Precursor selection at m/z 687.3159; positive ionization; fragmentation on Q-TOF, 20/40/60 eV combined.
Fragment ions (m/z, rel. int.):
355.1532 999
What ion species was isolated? [2M+Na]+. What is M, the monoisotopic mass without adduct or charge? 332.1637. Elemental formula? C20H20N4O. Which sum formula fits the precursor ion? C40H40N8NaO2+. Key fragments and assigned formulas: 355.1532 C20H20N4NaO+.
